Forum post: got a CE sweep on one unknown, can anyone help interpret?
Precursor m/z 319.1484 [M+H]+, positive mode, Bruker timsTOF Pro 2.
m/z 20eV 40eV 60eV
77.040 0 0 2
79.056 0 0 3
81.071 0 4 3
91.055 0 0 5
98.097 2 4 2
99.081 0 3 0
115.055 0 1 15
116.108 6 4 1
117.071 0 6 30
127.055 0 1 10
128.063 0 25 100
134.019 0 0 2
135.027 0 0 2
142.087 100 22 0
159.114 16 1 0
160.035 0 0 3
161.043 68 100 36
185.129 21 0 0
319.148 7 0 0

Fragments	185.129 C9H17N2O2+, 161.043 C10H9S+, 159.114 C7H15N2O2+, 142.087 C7H12NO2+
Formula	C17H22N2O2S
Smiles	CC(NC(=O)N1CCC(CO)CC1)c1csc2ccccc12
